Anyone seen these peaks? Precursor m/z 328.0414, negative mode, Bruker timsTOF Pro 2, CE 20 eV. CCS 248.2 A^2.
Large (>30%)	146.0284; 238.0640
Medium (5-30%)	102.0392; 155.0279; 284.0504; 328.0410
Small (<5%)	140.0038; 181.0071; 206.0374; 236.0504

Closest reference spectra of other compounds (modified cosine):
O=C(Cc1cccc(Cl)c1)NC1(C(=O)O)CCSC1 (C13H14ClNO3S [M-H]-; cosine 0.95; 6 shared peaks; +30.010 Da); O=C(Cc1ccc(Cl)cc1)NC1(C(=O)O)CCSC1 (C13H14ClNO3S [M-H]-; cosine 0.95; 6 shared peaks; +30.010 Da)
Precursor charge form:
[M-H]-
Which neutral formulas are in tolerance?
C14H16ClNO4S (-0.5 ppm), C15H11F4NOS (-3.3 ppm), C12H13ClFN5OS (-8.1 ppm); 83 CHNOPSFCl formulas within 10 ppm
Candidate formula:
C14H16ClNO4S
Fragment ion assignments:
284.0504 C13H15ClNO2S-, 238.0640 C12H13ClNO2-, 206.0374 C11H9ClNO-, 155.0279 C8H8ClO-, 146.0284 C5H8NO2S-, 102.0392 C4H8NS-
Neutral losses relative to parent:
CO2 (carbon dioxide) to 284.0504
Calc. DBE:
7
Structure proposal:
O(C)c1ccc(Cl)cc1CC(=O)NC1(C(=O)O)CCSC1
